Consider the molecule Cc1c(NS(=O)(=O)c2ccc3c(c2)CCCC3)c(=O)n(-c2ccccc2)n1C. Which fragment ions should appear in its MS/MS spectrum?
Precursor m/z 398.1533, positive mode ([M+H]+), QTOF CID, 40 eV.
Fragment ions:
m/z,Intensity
332.1766,2
203.1057,65
202.0982,63
173.0714,2
109.0400,2
93.0584,3
84.0686,72
83.0607,100
CCS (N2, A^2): 195.4
